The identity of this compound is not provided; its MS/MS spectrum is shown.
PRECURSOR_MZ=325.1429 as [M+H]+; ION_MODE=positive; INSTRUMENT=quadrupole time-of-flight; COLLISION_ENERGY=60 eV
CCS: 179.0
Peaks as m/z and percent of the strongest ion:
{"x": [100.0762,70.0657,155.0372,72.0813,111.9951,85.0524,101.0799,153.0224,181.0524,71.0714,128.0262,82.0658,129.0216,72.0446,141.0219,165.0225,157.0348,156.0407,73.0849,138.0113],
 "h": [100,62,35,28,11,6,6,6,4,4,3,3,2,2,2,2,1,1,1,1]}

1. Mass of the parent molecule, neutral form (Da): 324.1353
2. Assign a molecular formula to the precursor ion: C15H22ClN4O2+
3. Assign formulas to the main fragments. 181.0524 C9H10ClN2+; 155.0372 C7H8ClN2+; 153.0224 C7H6ClN2+; 111.9951 C5H3ClN+; 100.0762 C5H10NO+; 82.0658 C5H8N+; 72.0813 C4H10N+; 70.0657 C4H8N+
4. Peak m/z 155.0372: C7H8ClN2+
5. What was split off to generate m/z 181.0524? C6H12N2O2
6. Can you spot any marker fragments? 100.0762 = methylene-morpholinium
7. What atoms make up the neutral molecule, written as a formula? C15H21ClN4O2
8. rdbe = 7
9. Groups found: amide; tertiary amine; aniline nitrogen; pyridine; piperazine; morpholine; aryl chloride
10. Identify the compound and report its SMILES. CN1CCOC(C(=O)N2CCN(c3cc(Cl)ccn3)CC2)C1
11. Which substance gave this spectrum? 2-[4-(4-chloropyridin-2-yl)piperazine-1-carbonyl]-4-methylmorpholine
